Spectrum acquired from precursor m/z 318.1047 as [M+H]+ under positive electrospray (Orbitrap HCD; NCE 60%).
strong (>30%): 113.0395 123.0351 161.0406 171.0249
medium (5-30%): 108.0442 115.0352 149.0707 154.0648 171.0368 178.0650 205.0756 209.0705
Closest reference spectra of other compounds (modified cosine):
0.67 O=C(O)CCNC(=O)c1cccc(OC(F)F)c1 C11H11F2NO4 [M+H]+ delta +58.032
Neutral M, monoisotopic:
317.0976
Anyone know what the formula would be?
C16H13F2N3O2
Identify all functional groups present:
amide, benzene ring, pyrazole
What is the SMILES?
Cc1[nH]nc2cc(NC(=O)c3cccc(OC(F)F)c3)ccc12
